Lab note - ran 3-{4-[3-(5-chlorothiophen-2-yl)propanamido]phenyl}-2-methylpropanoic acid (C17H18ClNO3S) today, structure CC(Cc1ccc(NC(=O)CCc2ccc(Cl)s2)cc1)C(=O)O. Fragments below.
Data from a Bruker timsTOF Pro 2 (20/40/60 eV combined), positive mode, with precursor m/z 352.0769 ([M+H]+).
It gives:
77.0395 35
106.0656 999
111.0266 77
119.0735 37
130.9722 577
134.0970 247
162.0921 78
180.1028 96
278.0412 654
306.0722 247
334.0673 72
352.0775 51
CCS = 183.5
